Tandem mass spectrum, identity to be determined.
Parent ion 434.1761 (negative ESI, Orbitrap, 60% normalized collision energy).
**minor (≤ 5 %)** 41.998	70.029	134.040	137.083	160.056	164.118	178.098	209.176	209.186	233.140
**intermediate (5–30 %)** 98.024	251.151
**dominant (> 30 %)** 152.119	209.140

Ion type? [M+Cl]-
Monoisotopic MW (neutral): 399.2071
Assign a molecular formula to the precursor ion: C21H26ClFN5O2-
Which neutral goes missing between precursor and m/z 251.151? C9H7ClFN
Deduce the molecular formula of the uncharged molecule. C21H26FN5O2
Rings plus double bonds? 11
Any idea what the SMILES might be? CC(=O)NC(Cc1c[nH]c2cc(F)ccc12)C(=O)Nc1cc(CC(C)(C)C)[nH]n1
